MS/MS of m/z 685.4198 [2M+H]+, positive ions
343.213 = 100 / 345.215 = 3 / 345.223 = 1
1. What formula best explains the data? C19H26N4O2
2. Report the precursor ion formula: C38H53N8O4+
3. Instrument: Bruker timsTOF Pro 2
4. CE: 20 eV
5. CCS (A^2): 272.7
